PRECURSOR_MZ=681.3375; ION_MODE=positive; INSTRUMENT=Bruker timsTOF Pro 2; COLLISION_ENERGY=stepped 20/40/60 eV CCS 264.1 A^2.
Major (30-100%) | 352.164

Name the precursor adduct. [2M+Na]+. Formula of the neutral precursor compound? C18H23N3O3. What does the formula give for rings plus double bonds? 9.
